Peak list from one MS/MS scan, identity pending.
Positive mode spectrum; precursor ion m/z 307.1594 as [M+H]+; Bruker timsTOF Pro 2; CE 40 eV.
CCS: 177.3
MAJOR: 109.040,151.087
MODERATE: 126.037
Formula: C15H22N4OS
Smiles: Cc1cnc(CCN(C)C(=O)c2cn(C(C)C)nc2C)s1
